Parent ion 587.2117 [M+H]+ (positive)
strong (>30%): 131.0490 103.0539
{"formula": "C30H34O12", "fragments": "131.0490 C9H7O+; 103.0539 C8H7+", "class": "Cinnamic acids and derivatives / Cinnamic acid esters", "smiles": "CC1OC(OCC2OC(OC(=O)C=Cc3ccccc3)C(O)C(O)C2O)C(O)C(OC(=O)C=Cc2ccccc2)C1O", "instrument": "Orbitrap ID-X", "collision_energy": "60% (normalized)"}
